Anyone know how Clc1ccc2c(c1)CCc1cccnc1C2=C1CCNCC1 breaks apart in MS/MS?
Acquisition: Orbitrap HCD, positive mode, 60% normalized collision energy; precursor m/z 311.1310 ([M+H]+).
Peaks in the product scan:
strong, above 30% of base peak: m/z 258.1271 259.1350
medium, 5-30%: m/z 231.1038 232.1116 243.1037 244.1115 252.0569 253.0648 266.0726 267.0804 278.0728 279.0805 280.0885 292.0884
weak, below 5%: m/z 230.0961 256.1117
